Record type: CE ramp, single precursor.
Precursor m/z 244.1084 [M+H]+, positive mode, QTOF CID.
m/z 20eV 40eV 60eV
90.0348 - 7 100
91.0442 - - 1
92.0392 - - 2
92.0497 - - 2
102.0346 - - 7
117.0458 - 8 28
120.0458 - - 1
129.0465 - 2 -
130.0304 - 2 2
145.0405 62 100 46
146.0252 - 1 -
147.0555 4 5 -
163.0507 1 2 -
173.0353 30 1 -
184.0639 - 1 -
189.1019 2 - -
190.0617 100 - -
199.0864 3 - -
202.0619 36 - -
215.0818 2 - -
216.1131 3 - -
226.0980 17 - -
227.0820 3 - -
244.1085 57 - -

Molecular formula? C13H13N3O2
State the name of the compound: N-(cyclopropylmethyl)-4-oxo-3,4-dihydroquinazoline-2-carboxamide
Assigned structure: O=C(NCC1CC1)c1nc2ccccc2c(=O)[nH]1
